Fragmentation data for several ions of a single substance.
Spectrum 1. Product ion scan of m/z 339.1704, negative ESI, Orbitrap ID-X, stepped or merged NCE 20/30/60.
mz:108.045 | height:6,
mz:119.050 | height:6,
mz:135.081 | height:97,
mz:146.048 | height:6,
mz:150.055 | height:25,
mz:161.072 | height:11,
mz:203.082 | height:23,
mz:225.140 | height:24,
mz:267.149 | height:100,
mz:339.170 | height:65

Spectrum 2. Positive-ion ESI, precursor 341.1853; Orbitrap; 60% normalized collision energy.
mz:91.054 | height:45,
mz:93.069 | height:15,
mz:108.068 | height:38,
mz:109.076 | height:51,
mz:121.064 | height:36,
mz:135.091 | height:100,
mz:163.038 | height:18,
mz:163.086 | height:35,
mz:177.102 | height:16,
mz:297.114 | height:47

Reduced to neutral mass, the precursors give 340.1777 from 339.1704 as [M-H]-; 340.1780 from 341.1853 as [M+H]+.
{"formula": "C20H24N2O3", "fragments": "from the [M-H]- precursor, 267.149 C17H19N2O-, 203.082 C11H11N2O2-, 161.072 C9H9N2O-, 135.081 C9H11O-, 119.050 C8H7O-", "smiles": "CC(=O)Nc1cccc(NC(=O)C(C)Oc2ccc(C(C)C)cc2)c1"}
